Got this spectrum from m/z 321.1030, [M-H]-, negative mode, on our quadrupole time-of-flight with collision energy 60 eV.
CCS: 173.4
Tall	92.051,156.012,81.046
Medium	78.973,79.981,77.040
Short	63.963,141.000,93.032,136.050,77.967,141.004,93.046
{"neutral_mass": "322.1100", "precursor_ion": "C14H17N4O3S-", "fragments": "156.012 C6H6NO2S-; 81.046 C4H5N2-; 79.981 H2NO2S-; 78.973 HNO2S-; 77.040 C6H5-", "formula": "C14H18N4O3S", "rdbe": "8", "groups": "amide, sulfonamide, benzene ring, pyrazole", "smiles": "Cn1cc(CNC(=O)CCNS(=O)(=O)c2ccccc2)cn1"}
